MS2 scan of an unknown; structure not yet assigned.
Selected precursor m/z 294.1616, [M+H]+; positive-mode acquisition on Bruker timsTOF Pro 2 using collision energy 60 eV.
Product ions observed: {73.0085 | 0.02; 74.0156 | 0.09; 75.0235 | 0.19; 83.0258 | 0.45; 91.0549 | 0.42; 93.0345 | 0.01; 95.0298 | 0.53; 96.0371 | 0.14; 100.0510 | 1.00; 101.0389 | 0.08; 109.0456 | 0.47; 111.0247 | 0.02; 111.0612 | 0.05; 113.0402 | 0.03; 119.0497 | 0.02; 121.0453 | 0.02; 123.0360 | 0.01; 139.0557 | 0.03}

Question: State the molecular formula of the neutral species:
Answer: C15H20FN3O2
Question: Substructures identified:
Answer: benzene ring; aryl fluoride
Question: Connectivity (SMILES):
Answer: Cc1nn(C(C)(C)C)c(=O)n1CCOc1ccccc1F
